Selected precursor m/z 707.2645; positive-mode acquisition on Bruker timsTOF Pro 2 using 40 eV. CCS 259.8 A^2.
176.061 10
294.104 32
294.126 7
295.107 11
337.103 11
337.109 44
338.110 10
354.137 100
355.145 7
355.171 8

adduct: [2M+H]+
formula: C18H16FN5O2
fragments: 294.104 C17H13FN3O+; 176.061 C9H7FN3+
smiles: NC(=O)NCc1ccc(C(=O)Nc2c[nH]nc2-c2ccccc2F)cc1
